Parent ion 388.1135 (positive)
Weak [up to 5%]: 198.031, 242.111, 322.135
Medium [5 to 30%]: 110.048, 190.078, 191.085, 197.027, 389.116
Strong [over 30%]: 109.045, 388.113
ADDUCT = [M+H]+
FORMULA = C19H18FN3O3S
RDBE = 12
SMILES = CC1Cc2cc(S(=O)(=O)Nc3ccnn3Cc3ccc(F)cc3)ccc2O1
INSTRUMENT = Bruker timsTOF Pro 2
COLLISION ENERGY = 20 eV
CCS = 192.9
